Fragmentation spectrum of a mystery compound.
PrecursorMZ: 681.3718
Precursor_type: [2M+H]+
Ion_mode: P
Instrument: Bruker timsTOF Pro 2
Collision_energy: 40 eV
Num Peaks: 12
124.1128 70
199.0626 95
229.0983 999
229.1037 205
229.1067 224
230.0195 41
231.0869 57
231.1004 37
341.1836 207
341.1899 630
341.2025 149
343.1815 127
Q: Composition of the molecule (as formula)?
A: C17H28N2O3S
Q: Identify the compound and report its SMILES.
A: CN(Cc1cccc(S(=O)(=O)N(C)C)c1)C1(CO)CCCCC1
